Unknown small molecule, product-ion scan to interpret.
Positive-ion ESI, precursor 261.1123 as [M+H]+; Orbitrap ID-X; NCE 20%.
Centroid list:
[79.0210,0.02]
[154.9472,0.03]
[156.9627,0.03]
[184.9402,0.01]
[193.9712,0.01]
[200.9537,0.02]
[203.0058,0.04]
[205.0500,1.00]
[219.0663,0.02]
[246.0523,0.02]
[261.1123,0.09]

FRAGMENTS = 205.0500 C11H9O4+
FORMULA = C15H16O4
CLASS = Hydroxycoumarins
GROUPS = phenol; methoxy; benzene ring; prenyl
SMILES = COc1cc2ccc(=O)oc2c(CC=C(C)C)c1O
NAME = Cedrelopsin
